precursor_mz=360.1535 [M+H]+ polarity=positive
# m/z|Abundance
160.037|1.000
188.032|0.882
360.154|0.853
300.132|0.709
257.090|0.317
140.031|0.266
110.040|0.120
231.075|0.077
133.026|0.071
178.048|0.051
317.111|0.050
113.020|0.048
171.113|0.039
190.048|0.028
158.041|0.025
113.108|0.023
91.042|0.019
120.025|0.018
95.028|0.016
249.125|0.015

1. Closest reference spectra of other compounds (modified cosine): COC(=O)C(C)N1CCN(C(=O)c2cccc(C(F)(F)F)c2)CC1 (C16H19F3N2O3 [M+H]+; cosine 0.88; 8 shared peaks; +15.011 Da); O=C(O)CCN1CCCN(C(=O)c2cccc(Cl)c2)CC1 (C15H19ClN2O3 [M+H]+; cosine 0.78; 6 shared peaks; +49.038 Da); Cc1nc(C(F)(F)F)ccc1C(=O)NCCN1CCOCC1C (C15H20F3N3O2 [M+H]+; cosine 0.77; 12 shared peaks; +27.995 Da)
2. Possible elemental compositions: C11H18FN9O4 (-1.0 ppm), C16H20F3N3O3 (+1.5 ppm), C14H17F4N7 (-5.4 ppm), C13H21N5O7 (+5.9 ppm), C14H28ClFNO4P (+9.4 ppm); 72 CHNOPSFCl formulas within 10 ppm
3. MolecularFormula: C16H20F3N3O3
4. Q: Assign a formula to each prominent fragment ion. 317.111 C14H16F3N2O3+, 300.132 C14H17F3N3O+, 257.090 C12H12F3N2O+, 231.075 C10H10F3N2O+, 188.032 C8H5F3NO+, 171.113 C8H15N2O2+, 160.037 C7H5F3N+, 140.031 C7H4F2N+
5. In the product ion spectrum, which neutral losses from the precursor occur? C2H4O2 (acetic acid) to 300.132
6. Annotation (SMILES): Cc1nc(C(F)(F)F)ccc1C(=O)N1CCN(C(C)CC(=O)O)CC1
7. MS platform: Bruker timsTOF Pro 2
8. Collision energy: 20/40/60 eV combined
9. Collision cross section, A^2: 188.7
